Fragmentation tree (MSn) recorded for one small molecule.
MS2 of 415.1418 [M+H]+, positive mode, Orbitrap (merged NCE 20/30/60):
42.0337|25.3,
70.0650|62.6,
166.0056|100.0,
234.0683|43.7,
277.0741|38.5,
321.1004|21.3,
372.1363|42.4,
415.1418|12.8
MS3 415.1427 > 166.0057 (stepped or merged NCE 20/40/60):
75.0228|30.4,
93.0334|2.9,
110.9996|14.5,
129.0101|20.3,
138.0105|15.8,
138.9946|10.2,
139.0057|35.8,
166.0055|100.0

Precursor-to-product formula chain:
C22H24ClN2O4+ -(C14H19NO3)-> C8H5ClNO+
Give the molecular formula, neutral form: C22H23ClN2O4
Can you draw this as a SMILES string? C1(c2ccc(Cl)cc2)NC(=O)N(CC)C(C)=C1C(=O)OCCOc1ccccc1
